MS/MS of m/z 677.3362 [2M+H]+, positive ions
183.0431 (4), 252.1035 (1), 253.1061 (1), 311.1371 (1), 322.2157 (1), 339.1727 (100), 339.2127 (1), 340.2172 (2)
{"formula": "C17H23FN2O4", "smiles": "COc1ccc(F)c(C(=O)N2CCC(N3CCOCC3)C2)c1OC", "instrument": "Bruker timsTOF Pro 2", "collision_energy": "40 eV", "ccs": "251.2"}
